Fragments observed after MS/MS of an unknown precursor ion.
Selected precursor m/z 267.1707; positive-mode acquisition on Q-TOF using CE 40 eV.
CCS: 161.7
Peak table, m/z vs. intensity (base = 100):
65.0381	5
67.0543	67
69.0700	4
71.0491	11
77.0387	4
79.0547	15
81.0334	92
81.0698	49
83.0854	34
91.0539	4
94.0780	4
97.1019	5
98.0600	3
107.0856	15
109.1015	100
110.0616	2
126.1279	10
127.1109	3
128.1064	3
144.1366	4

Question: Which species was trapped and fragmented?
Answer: [M+H]+
Question: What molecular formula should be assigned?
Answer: C14H22N2O3
Question: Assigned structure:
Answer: CC(C)C1OCCC1CNC(=O)NCc1ccoc1
